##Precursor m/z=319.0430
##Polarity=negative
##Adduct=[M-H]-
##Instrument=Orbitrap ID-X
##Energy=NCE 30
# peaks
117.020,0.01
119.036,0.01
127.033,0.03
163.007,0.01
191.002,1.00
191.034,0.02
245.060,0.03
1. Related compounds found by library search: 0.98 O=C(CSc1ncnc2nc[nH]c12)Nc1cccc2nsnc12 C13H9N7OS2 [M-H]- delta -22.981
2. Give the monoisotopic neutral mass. 320.0514
3. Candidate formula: C12H12N6OS2
4. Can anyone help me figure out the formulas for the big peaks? 191.002 C7H3N4OS-; 127.033 C5H7N2S-
5. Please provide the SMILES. Cc1nc(NC(=O)CSc2ncnc3nc[nH]c23)sc1C
